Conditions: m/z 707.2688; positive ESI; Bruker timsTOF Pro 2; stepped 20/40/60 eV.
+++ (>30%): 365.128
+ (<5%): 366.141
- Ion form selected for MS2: [2M+Na]+
- Which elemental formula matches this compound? C16H20F2N2O4
